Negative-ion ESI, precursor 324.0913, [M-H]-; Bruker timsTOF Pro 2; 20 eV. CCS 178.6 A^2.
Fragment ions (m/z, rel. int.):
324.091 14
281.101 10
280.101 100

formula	C15H19NO5S
smiles	O=C(O)CC1COCCN1S(=O)(=O)c1ccc2c(c1)CCC2
name	2-[4-(2,3-dihydro-1H-indene-5-sulfonyl)morpholin-3-yl]acetic acid
